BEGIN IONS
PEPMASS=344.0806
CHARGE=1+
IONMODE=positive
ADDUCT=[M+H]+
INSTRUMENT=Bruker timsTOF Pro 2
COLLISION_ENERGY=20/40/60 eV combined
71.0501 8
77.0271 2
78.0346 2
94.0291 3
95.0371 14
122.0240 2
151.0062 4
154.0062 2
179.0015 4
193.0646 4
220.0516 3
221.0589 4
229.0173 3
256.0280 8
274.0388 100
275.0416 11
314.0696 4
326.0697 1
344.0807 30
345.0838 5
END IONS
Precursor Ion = C17H15ClN3O3+
Fragments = 274.0388 C13H9ClN3O2+; 256.0280 C13H7ClN3O+; 71.0501 C4H7O+
Neutral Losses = C4H8O2 (C4H8O2) to 256.0280
Formula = C17H14ClN3O3
Rdbe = 12
Smiles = N#Cc1ccc(NC(=O)c2ccnc(OC3CCOC3)c2)cc1Cl
